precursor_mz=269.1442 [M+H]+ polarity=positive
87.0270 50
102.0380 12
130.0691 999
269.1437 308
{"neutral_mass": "268.1358", "candidate_formulas": "C17H17FN2 (-2.4 ppm), C12H20N4OS (+4.3 ppm), C8H20N4O6 (-5.1 ppm), C14H18F2N2O (-6.7 ppm), C9H24N4OS2 (-8.3 ppm); 16 CHNOPSFCl formulas within 10 ppm", "formula": "C12H20N4OS", "fragments": "130.0691 C6H12NS+, 87.0270 C4H7S+", "smiles": "Cc1cc(NC(=O)CN2CCCSCC2)n(C)n1", "name": "N-(1,3-dimethyl-1H-pyrazol-5-yl)-2-(1,4-thiazepan-4-yl)acetamide", "instrument": "Bruker timsTOF Pro 2", "collision_energy": "20 eV"}
